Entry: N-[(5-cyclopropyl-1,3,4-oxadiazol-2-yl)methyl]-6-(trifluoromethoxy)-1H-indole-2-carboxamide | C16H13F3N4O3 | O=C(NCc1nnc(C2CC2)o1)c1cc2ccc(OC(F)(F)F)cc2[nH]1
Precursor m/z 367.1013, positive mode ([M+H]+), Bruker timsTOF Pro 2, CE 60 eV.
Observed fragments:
173.0215;100
200.0324;21 C9H5F3NO+
228.0271;17 C10H5F3NO2+
CCS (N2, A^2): 187.7
